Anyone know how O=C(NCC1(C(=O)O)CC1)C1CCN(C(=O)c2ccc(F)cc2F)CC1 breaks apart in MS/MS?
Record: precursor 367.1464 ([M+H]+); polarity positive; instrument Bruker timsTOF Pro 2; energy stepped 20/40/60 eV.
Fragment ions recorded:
above 30% of base peak: 141.015,251.100,367.148
5-30%: 113.020,224.089,252.091,349.136
below 5%: 99.045,116.071,270.094
